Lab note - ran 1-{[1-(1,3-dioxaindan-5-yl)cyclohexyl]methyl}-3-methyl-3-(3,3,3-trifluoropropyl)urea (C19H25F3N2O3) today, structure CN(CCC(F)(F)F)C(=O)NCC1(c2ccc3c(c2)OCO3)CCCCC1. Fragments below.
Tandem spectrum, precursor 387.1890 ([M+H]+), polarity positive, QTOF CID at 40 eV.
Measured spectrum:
major (over 30%) | 135.044 154.048
moderate (5 to 30%) | 90.035 128.069 171.074
minor (up to 5%) | 95.086
